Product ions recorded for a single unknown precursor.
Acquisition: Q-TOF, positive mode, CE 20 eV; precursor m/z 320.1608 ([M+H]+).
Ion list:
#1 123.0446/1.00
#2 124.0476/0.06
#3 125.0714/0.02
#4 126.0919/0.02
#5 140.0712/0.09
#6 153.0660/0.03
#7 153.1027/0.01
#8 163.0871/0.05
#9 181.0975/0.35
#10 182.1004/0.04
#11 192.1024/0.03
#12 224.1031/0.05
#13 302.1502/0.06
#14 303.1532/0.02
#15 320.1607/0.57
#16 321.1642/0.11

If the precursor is [M+H]+, then M = 320.1608 - 1.0073 = 319.1535 Da.
My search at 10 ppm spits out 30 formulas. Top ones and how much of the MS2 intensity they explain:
C16H21N3O4 +1.0 ppm, 92%
C9H21N9O2S -1.2 ppm, 88%
C10H22N7O3P +4.2 ppm, 90%
C9H18FN9O3 +5.8 ppm, 90%
Result: C16H21N3O4 (+1.0 ppm, RDBE 8). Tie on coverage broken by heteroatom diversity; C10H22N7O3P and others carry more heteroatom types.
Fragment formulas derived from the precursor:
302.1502 C16H20N3O3+, loss of water (H2O)
224.1031 C10H14N3O3+, loss of C6H8O
181.0975 C9H13N2O2+, loss of C7H9NO2
140.0712 C7H10NO2+, loss of C9H12N2O2
123.0446 C7H7O2+, loss of C9H15N3O2
The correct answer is N-[(3S,4S)-4-[(1-ethyl-1H-pyrazol-4-yl)oxy]oxolan-3-yl]-4,5-dimethylfuran-2-carboxamide, C16H21N3O4, SMILES CCn1cc(OC2COCC2NC(=O)c2cc(C)c(C)o2)cn1.
